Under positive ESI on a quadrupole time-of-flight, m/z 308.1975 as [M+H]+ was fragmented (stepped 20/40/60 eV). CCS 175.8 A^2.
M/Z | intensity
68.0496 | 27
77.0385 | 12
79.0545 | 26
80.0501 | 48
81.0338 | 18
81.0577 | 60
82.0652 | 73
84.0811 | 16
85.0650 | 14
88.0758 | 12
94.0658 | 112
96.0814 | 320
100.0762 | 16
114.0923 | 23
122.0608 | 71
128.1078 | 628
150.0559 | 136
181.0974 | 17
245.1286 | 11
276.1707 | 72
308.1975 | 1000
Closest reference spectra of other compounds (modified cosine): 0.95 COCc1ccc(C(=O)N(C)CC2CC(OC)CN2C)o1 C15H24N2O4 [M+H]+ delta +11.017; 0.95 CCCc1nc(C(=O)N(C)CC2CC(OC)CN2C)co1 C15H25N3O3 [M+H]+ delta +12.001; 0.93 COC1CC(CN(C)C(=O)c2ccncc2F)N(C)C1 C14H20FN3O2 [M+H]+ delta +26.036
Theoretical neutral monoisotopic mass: 307.1896
Formula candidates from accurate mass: C9H25N9OS (-0.2 ppm), C16H25N3O3 (+2.1 ppm), C11H26ClN7O (+4.8 ppm); 14 CHNOPSFCl formulas within 10 ppm
What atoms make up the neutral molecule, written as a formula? C16H25N3O3
Looking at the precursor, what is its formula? C16H26N3O3+
Q: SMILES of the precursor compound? c1(OC)cc(C(=O)N(C)CC2CC(OC)CN2C)cc(C)n1
